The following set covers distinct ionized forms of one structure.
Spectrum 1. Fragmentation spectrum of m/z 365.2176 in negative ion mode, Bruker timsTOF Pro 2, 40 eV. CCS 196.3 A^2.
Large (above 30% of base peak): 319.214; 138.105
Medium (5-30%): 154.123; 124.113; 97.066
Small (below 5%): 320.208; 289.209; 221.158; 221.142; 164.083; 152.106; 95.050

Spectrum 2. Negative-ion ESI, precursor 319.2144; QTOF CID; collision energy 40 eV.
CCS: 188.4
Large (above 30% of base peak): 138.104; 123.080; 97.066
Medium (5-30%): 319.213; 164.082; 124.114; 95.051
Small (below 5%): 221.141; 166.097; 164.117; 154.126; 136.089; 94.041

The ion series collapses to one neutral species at 320.2194 from 365.2176 as [M+HCOO]-; 320.2217 from 319.2144 as [M-H]-.
FORMULA	C17H28N4O2
FRAGMENTS	from the [M+HCOO]- precursor, 319.214 C17H27N4O2-; 154.123 C9H16NO-; 138.105 C7H12N3-; 124.113 C8H14N-; 97.066 C6H9O-
SMILES	CCCc1cc(NC(=O)N2CCOC3(CCCCC3)C2)n(C)n1
